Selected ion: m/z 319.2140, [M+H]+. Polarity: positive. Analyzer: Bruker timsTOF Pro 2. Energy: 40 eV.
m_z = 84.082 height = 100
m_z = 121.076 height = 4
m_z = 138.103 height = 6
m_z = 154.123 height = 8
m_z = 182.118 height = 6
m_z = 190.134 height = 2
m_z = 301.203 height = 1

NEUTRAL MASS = 318.2056
FORMULA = C17H26N4O2
FRAGMENTS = 182.118 C10H16NO2+, 154.123 C9H16NO+, 138.103 C7H12N3+, 121.076 C7H9N2+, 84.082 C5H10N+
RDBE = 7
GROUPS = amide, pyridine, piperidine
SMILES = CCCC(=O)N1CCCCC1C(=O)Nc1cccc(N(C)C)n1
NAME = 1-butanoyl-N-[6-(dimethylamino)pyridin-2-yl]piperidine-2-carboxamide
